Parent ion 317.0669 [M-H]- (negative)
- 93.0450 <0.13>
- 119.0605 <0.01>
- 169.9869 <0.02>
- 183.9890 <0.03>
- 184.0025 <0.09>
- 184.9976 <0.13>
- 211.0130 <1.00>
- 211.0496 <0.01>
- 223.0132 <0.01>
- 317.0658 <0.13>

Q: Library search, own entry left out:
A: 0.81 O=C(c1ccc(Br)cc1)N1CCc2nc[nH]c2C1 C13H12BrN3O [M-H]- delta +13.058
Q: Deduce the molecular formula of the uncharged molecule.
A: C15H12F2N4S
Q: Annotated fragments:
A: 211.0130 C9H5F2N2S-, 184.9976 C7H3F2N2S-, 184.0025 C8H4F2NS-, 93.0450 C5H5N2-
Q: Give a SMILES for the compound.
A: Fc1cc(F)c2nc(NC3CN(c4ccccn4)C3)sc2c1
Q: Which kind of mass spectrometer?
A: Orbitrap ID-X
Q: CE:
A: NCE 30%
